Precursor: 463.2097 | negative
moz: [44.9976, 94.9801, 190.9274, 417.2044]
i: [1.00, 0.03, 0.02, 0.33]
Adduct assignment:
[M+HCOO]-
Candidate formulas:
C17H33F3N2O4S (+0.4 ppm), C23H26N6O2 (-0.5 ppm), C21H36FO3PS (+2.0 ppm), C14H35ClN6O4S (-3.4 ppm); 62 CHNOPSFCl formulas within 5 ppm
What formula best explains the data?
C23H26N6O2
Label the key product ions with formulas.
417.2044 C23H25N6O2-
Enter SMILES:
Cc1ccc(C(=O)NC2CCN(c3nnc4ccccn34)CC2)cc1N1CCCC1=O
Compound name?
4-METHYL-3-(2-OXOPYRROLIDIN-1-YL)-N-(1-{[1,2,4]TRIAZOLO[4,3-A]PYRIDIN-3-YL}PIPERIDIN-4-YL)BENZAMIDE
Instrument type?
Orbitrap ID-X
Which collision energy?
NCE 20
